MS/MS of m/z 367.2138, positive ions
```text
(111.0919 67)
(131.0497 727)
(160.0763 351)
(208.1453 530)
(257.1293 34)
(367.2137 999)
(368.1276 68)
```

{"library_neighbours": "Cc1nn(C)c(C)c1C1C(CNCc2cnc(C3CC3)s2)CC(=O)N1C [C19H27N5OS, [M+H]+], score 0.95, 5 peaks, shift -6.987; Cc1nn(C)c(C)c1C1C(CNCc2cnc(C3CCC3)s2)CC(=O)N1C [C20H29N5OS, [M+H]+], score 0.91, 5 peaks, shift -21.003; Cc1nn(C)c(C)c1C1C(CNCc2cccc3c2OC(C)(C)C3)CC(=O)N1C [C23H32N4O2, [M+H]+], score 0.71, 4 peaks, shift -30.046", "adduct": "[M+H]+", "candidate_formulas": "C21H26N4O2 (+2.6 ppm), C21H34OS2 (+3.9 ppm), C19H36Cl2O2 (-7.4 ppm), C18H27F5N2 (-8.0 ppm); 41 CHNOPSFCl formulas within 10 ppm", "formula": "C21H26N4O2", "fragments": "208.1453 C11H18N3O+, 160.0763 C10H10NO+, 131.0497 C9H7O+", "smiles": "Cc1nn(C)c(C)c1C1C(CNCc2cc3ccccc3o2)CC(=O)N1C", "instrument": "Bruker timsTOF Pro 2", "collision_energy": "20 eV", "ccs": "181.6"}
